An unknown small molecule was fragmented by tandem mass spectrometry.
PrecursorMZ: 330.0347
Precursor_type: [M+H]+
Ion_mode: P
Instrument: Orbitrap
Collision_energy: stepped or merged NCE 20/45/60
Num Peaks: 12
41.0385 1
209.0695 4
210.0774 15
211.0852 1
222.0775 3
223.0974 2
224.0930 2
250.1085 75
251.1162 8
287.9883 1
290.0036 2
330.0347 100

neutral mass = 329.0276
neutral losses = Br (a bromine radical) to 251.1162, BrH (hydrogen bromide) to 250.1085
formula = C14H12BrN5
groups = aniline nitrogen, benzene ring, imidazole, pyrimidine, aryl bromide
smiles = Brc1ccccc1Nc1ncnc2c1ncn2C1CC1
